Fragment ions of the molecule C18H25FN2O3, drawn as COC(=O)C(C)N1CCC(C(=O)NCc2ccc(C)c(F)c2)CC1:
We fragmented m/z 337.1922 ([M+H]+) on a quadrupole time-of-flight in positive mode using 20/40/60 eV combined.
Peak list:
Faint	93.058 [C6H7N+] 94.066 [C6H8N+] 108.081 [C7H10N+] 109.089 [C7H11N+] 142.123 [C8H16NO+] 168.102 [C9H14NO2+] 180.103
Moderate	77.039 [C6H5+] 82.065 [C5H8N+] 103.055 [C8H7+] 110.060 [C6H8NO+] 110.097 [C7H12N+] 111.068 [C6H9NO+] 120.081 170.118 [C9H16NO2+] 277.171 [C16H22FN2O+]
Intense	123.061 [C8H8F+] 138.092 198.113 [C10H16NO3+] 337.193 [C18H26FN2O3+]
CCS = 184.0
